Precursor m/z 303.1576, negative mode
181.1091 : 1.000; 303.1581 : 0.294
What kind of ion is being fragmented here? [M-H]-
Write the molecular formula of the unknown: C14H20N6O2
What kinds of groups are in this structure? amide; pyrazole
Structure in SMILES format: Cc1ccnn1CC(=O)N(C)CC1OCCC1c1ncn[nH]1
Instrument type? Bruker timsTOF Pro 2
Which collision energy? 20 eV
Collision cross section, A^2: 171.2
